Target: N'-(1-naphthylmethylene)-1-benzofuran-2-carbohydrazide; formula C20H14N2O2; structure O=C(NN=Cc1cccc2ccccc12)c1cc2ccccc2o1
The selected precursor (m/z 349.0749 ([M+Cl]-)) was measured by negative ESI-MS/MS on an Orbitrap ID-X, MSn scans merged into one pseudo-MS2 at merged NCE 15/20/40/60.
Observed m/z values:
#1 pk 41.9984 129 <CNO->
#2 pk 65.9984 64
#3 pk 117.0345 732 <C8H5O->
#4 pk 133.0294 57
#5 pk 142.0297 227 <C9H4NO->
#6 pk 167.0501 101
#7 pk 285.0919 87
#8 pk 313.0980 999 <C20H13N2O2->
